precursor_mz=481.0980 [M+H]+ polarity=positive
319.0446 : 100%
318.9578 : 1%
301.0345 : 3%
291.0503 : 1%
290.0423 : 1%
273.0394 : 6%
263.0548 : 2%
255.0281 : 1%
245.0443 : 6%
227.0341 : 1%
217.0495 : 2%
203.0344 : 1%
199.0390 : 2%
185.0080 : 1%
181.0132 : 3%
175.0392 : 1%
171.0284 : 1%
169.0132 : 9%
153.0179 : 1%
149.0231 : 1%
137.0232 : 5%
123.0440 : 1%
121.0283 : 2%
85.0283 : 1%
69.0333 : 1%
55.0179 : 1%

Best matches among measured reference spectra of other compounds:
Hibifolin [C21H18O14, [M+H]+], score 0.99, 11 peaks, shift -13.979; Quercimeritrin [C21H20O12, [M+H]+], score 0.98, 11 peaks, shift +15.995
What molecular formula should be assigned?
C21H20O13
Chemical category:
Phenylpropanoids and polyketides > Flavonoids
Predicted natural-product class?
Shikimates and Phenylpropanoids; Flavonoids; Flavonols
Which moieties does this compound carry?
phenol; alcohol; glycoside; benzene ring
Any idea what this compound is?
Gossypin
Give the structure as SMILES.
O=c1c(O)c(-c2ccc(O)c(O)c2)oc2c(OC3OC(CO)C(O)C(O)C3O)c(O)cc(O)c12
Literature-reported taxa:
Phedimus kamtschaticus
MS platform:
Orbitrap ID-X
Energy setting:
NCE 60
